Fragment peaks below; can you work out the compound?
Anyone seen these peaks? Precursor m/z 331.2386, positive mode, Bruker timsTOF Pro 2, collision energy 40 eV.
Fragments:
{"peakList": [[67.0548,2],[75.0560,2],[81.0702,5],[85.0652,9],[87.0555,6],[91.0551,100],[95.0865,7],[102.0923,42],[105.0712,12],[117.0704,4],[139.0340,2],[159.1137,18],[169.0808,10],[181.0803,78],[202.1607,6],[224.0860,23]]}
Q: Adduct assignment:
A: [M+H]+
Q: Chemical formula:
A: C20H30N2O2
Q: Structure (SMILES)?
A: N(CC(=O)NC1CCOCC1)C1CCCCC1Cc1ccccc1
Q: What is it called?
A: 2-[(2-benzylcyclohexyl)amino]-N-(oxan-4-yl)acetamide
